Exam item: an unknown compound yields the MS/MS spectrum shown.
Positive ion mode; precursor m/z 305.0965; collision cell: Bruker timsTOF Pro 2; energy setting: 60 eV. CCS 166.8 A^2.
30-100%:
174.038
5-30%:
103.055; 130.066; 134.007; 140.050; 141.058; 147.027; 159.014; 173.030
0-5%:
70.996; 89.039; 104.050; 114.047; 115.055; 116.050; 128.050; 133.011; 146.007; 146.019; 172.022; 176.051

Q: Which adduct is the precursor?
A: [M+H]+
Q: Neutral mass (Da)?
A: 304.0882
Q: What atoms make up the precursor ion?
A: C15H17N2O3S+
Q: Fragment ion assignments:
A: 174.038 C10H8NS+, 173.030 C10H7NS+, 172.022 C10H6NS+, 159.014 C9H5NS+, 140.050 C10H6N+, 130.066 C9H8N+, 128.050 C9H6N+, 89.039 C7H5+
Q: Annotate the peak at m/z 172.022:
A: C10H6NS+
Q: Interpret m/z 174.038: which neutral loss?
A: C5H9NO3
Q: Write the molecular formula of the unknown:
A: C15H16N2O3S
Q: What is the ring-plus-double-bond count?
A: 9
Q: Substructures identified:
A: carboxylic acid; amide; benzene ring; thiazole
Q: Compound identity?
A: 4-{[3-(4-methyl-1,3-thiazol-2-yl)phenyl]formamido}butanoic acid
Q: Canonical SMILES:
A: Cc1csc(-c2cccc(C(=O)NCCCC(=O)O)c2)n1
